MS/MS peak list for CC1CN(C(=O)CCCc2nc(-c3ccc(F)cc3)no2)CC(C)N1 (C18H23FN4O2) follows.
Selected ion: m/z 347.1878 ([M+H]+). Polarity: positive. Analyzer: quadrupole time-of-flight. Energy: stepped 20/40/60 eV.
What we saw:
347.188:100[C18H24FN4O2+] 330.162:6[C18H21FN3O2+] 290.130:8[C15H17FN3O2+] 233.073:35[C12H10FN2O2+] 211.145:48 205.078:13[C11H10FN2O+] 191.062:14[C10H8FN2O+] 183.150:24[C10H19N2O+] 163.030:3[C8H4FN2O+] 154.086:3 152.107:4[C9H14NO+] 151.067:2[C8H8FN2+] 137.052:24[C7H6FN2+] 115.124:31[C6H15N2+] 113.108:11[C6H13N2+] 98.097:11[C6H12N+] 95.030:3[C6H4F+]
Collision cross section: 175.3
